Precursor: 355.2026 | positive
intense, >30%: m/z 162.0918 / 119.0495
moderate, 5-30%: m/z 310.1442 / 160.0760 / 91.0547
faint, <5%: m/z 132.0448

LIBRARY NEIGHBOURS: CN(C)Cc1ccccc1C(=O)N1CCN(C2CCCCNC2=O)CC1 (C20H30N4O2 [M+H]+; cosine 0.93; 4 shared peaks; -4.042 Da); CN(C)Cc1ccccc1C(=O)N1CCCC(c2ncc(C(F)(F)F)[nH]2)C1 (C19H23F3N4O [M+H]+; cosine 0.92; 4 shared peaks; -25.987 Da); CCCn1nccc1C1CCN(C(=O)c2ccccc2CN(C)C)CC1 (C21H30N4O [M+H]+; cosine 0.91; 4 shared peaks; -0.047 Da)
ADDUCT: [M+H]+
FORMULA: C21H26N2O3
DIAGNOSTIC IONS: 91.0547 = benzyl/tropylium
GROUPS: amide; methoxy; tertiary amine; benzene ring; morpholine
NAME: ({2-[2-(3-methoxyphenyl)morpholine-4-carbonyl]phenyl}methyl)dimethylamine
SMILES: c1(C2CN(C(=O)c3ccccc3CN(C)C)CCO2)cccc(OC)c1
INSTRUMENT: Bruker timsTOF Pro 2
COLLISION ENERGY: 40 eV
CCS: 182.3
